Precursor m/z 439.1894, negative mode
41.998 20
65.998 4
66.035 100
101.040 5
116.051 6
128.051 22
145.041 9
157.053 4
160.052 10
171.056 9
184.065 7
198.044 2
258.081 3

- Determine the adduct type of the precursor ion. [M-H]-
- Possible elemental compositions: C25H24N6O2 (+1.4 ppm), C19H26F2N6O4 (-3.8 ppm), C14H32ClF3N6O2S (+4.2 ppm); 85 CHNOPSFCl formulas within 5 ppm
- What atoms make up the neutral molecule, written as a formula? C25H24N6O2
- Calc. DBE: 17
- SMILES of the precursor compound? c1(Cn2nnc(C(=O)NCCc3c[nH]c4ccc(OC)cc34)c2-n2cccc2)ccccc1
- Instrument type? Orbitrap ID-X
- CE: NCE 60
